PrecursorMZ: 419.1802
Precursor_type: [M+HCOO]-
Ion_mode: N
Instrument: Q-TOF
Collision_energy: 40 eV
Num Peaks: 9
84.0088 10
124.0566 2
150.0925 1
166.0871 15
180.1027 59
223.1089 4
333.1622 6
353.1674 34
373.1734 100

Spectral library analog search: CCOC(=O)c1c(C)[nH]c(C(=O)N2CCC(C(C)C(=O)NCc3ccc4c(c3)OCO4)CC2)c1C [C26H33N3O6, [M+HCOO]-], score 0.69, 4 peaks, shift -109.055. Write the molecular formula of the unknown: C18H25F3N2O3. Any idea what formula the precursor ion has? C19H26F3N2O5-. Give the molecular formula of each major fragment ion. 373.1734 C18H24F3N2O3-; 353.1674 C18H23F2N2O3-; 333.1622 C18H22FN2O3-; 223.1089 C11H15N2O3-; 180.1027 C10H14NO2-; 166.0871 C9H12NO2-; 84.0088 C3H2NO2-. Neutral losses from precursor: CH2O2 (formic acid from the adduct) to 373.1734. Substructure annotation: amide, imide, trifluoromethyl. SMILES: O=C(CN1C(=O)CC2(CCCCC2)C1=O)NC1CCCC(C(F)(F)F)C1.
